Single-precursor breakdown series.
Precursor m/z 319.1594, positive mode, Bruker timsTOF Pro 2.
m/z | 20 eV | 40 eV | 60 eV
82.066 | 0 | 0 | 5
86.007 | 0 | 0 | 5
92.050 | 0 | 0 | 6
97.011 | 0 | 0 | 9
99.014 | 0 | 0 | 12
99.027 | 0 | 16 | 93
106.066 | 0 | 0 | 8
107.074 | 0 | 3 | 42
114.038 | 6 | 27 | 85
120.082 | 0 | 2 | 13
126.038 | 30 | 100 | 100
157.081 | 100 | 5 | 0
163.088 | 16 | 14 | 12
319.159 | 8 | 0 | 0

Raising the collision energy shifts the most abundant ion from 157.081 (C7H13N2S+) to 126.038 (C6H8NS+).
Adduct: [M+H]+
Fragments: 163.088 C9H11N2O+, 157.081 C7H13N2S+, 126.038 C6H8NS+, 120.082 C8H10N+, 114.038 C5H8NS+, 107.074 C7H9N+, 99.014 C4H5NS+
Formula: C16H22N4OS
Smiles: CCc1cnc(CN(C)C(=O)NCCc2ccc(C)nc2)s1
